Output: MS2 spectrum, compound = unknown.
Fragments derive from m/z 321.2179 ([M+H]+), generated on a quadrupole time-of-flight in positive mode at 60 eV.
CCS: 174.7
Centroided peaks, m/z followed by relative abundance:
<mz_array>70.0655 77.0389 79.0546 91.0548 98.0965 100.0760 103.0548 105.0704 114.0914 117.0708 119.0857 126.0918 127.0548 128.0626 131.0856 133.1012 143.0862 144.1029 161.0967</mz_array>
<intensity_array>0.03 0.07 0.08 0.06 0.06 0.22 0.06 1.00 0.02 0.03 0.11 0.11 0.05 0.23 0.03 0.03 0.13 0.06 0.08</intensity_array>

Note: [M+H]+ assumed; M = 321.2179 - 1.0073 = 320.2106 Da.
A 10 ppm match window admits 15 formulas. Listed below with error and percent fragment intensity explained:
C18H28N2O3 +2.0 ppm, 98%
C12H29N6O2P +5.2 ppm, 33%
C16H25FN6 -5.8 ppm, 80%
C18H28N2O3 accounts for m/z 144.1029 as C7H14NO2+, something the runner-up C16H25FN6 cannot do.
Looks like C18H28N2O3 is the answer: fragments fit, +2.0 ppm, RDBE 6.
Fragment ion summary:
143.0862 C11H11+, loss of C7H18N2O3
128.0626 C10H8+, loss of C8H21N2O3
119.0857 C9H11+, loss of C9H18N2O3
105.0704 C8H9+, loss of C10H20N2O3
100.0760 C5H10NO+, loss of C13H19NO2; methylene-morpholinium
Parts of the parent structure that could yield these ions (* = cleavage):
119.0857 *CCc1ccc(C)cc1
105.0704 *Cc1ccc(C)cc1
100.0760 *CN1CCOCC1
These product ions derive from Cc1ccc(CCCC(=O)NCC(O)CN2CCOCC2)cc1, molecular formula C18H28N2O3.
